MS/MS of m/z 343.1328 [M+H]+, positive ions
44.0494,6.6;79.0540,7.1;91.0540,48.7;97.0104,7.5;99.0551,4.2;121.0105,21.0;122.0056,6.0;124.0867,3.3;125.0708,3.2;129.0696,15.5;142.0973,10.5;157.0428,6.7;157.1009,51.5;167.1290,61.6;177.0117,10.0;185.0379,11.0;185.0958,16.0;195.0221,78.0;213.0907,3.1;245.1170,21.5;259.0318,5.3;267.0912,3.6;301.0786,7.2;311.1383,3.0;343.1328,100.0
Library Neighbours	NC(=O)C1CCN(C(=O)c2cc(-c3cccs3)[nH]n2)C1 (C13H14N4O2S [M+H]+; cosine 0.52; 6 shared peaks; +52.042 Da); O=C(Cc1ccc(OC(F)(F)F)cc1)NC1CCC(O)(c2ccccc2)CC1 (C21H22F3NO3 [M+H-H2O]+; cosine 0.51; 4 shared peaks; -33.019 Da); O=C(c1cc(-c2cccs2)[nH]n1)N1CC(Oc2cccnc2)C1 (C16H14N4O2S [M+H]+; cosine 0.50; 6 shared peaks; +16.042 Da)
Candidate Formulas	C14H20FN4O3P (-0.5 ppm), C16H18N6OS (-2.2 ppm), C12H21ClF2N4O3 (-4.4 ppm); 39 CHNOPSFCl formulas within 5 ppm
Formula	C16H18N6OS
Name	5-[3-(PROPAN-2-YL)-5H,6H,7H,8H-[1,2,4]TRIAZOLO[4,3-A]PYRAZINE-7-CARBONYL]-3-(THIOPHEN-2-YL)-1H-PYRAZOLE
Smiles	CC(C)c1nnc2n1CCN(C(=O)c1cc(-c3cccs3)[nH]n1)C2
Instrument	Orbitrap ID-X
Collision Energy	merged NCE 20/45/60
